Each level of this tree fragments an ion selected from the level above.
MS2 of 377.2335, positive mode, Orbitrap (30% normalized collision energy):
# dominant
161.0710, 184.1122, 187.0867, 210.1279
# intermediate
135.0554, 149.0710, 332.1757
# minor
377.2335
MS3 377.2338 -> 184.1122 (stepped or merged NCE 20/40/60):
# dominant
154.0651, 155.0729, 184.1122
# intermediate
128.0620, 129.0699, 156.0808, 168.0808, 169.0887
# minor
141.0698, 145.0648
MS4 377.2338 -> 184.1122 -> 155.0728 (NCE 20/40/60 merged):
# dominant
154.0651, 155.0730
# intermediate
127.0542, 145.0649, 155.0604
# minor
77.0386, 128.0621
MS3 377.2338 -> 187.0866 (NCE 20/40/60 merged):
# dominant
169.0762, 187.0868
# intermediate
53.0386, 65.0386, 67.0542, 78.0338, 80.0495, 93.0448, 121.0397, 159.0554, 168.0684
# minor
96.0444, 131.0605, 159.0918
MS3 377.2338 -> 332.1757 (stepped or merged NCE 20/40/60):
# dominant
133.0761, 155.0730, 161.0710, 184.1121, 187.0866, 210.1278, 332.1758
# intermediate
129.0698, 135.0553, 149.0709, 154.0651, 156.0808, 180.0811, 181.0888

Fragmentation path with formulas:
C23H29N4O+ -(C10H15N3O)-> C13H14N+ -(C2H5)-> C11H9N+
C23H29N4O+ -(C12H18N2)-> C11H11N2O+
C23H29N4O+ -(C2H7N)-> C21H22N3O+
{"adduct": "[M+H]+", "formula": "C23H28N4O", "smiles": "CCc1cccc2c(C3CCN(c4ncccc4C(=O)N(C)C)CC3)c[nH]c12"}
